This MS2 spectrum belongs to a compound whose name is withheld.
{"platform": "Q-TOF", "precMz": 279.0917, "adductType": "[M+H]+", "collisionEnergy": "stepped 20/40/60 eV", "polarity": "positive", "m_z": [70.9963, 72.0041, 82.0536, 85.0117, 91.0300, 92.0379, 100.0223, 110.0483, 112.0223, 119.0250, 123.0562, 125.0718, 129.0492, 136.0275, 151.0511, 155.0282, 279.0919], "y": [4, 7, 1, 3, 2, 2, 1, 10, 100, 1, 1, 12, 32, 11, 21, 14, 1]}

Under [M+H]+, neutral M equals 279.0917 - 1.0073 = 278.0844 Da.
10 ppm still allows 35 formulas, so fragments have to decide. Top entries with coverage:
C9H15FN4O3S -1.7 ppm, 100%
C12H14N4O2S +2.4 ppm, 100%
C10H19N2O3PS -3.5 ppm, 100%
C7H15ClN8S +5.5 ppm, 100%
C9H12F2N4O4 +6.3 ppm, 97%
The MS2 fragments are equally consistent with C12H14N4O2S and with C7H15ClN8S; C12H14N4O2S is the formula (+2.4 ppm, RDBE 8).
Fragment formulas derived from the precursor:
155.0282 C6H7N2OS+, loss of C6H8N2O
151.0511 C7H7N2O2+, loss of C5H8N2S
136.0275 C6H4N2O2+, loss of C6H11N2S
129.0492 C5H9N2S+, loss of C7H6N2O2
125.0718 C6H9N2O+, loss of C6H6N2OS
112.0223 C5H6NS+, loss of C7H9N3O2
110.0483 C5H6N2O+, loss of C7H9N2OS
We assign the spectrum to 1-(2-methoxypyridin-3-yl)-3-[(4-methyl-1,3-thiazol-2-yl)methyl]urea, formula C12H14N4O2S, SMILES COc1ncccc1NC(=O)NCc1nc(C)cs1.
